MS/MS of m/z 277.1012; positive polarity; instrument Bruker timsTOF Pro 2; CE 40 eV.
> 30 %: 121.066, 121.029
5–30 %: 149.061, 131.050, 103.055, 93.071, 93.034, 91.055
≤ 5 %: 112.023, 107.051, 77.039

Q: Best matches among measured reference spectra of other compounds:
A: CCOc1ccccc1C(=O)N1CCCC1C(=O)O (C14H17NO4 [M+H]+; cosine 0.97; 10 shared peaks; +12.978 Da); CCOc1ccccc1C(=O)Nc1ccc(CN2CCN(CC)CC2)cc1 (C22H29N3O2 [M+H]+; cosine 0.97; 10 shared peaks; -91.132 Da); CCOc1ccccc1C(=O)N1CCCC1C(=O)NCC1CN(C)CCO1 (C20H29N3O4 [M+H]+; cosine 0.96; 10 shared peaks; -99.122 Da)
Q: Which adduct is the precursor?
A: [M+H]+
Q: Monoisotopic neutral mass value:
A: 276.0932
Q: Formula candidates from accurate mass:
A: C8H15F3N2O5 (+2.2 ppm), C14H16N2O2S (+2.4 ppm), C12H18FO4P (+4.5 ppm); 36 CHNOPSFCl formulas within 10 ppm
Q: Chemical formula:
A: C14H16N2O2S
Q: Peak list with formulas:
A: 131.050 C9H7O+, 121.066 C8H9O+, 121.029 C7H5O2+
Q: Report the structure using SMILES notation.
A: CCOc1ccccc1C(=O)NCc1csc(C)n1
